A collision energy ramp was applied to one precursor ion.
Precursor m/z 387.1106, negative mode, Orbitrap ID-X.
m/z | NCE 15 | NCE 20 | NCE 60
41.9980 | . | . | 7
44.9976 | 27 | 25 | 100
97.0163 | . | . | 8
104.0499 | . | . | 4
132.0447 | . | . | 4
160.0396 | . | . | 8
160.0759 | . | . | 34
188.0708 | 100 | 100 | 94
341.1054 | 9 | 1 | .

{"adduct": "[M+HCOO]-", "fragments": "188.0708 C11H10NO2-", "formula": "C19H19ClN2O2", "smiles": "Cc1c(Cl)cccc1N1CC(C(=O)NCc2ccccc2)CC1=O"}
